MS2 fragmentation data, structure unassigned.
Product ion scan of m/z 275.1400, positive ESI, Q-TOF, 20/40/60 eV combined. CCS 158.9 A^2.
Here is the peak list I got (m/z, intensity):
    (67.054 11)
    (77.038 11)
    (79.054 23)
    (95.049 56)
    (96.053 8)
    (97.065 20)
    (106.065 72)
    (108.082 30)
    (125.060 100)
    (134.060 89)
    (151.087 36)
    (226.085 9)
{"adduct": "[M+H]+", "formula": "C15H18N2O3", "smiles": "COCC(NC(=O)c1cccn1C1CC1)c1ccco1", "name": "1-cyclopropyl-N-[1-(furan-2-yl)-2-methoxyethyl]-1H-pyrrole-2-carboxamide"}
